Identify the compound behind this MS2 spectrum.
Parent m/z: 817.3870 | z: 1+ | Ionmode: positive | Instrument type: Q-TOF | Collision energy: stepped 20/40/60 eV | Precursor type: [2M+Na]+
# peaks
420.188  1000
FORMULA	C20H26F3N3O2
SMILES	O=C(NCc1ccccc1CC(F)(F)F)NC1CCCC(N2CCCC2=O)C1
